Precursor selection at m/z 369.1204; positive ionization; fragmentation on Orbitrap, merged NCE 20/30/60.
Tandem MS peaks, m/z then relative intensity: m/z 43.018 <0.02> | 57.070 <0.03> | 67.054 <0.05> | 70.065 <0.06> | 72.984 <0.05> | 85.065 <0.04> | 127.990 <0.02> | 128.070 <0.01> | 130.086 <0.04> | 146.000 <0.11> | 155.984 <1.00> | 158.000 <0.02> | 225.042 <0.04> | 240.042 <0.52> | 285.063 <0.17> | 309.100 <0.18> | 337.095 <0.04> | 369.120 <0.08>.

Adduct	[M+H]+
Formula	C17H21ClN2O5
Fragments	309.100 C15H18ClN2O3+; 285.063 C12H14ClN2O4+; 240.042 C11H11ClNO3+; 155.984 C6H3ClNO2+; 70.065 C4H8N+
Smiles	COC(=O)C1CCCN1C(=O)c1cnc(OC2CCOCC2)c(Cl)c1
